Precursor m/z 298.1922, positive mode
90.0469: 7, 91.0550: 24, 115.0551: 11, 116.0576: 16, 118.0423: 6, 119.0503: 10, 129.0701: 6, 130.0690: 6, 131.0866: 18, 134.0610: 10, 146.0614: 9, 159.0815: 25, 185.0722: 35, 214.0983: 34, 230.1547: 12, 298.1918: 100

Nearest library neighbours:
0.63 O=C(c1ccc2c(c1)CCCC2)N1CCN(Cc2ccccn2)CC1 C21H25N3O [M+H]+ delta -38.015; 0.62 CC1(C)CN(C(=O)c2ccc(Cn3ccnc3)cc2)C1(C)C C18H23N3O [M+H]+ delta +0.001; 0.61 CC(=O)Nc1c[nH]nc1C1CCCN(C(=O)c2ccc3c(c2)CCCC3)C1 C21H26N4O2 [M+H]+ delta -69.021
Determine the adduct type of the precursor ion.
[M+H]+
Formula:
C18H23N3O
Assign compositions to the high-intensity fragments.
214.0983 C12H12N3O+; 185.0722 C11H9N2O+; 159.0815 C11H11O+
Diagnostic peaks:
91.0550 = benzyl/tropylium
Putative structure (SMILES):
CC1(C)C(NC(=O)c2cccc(Cn3ccnc3)c2)C1(C)C
Which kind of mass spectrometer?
Bruker timsTOF Pro 2
Which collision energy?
stepped 20/40/60 eV
CCS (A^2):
188.3
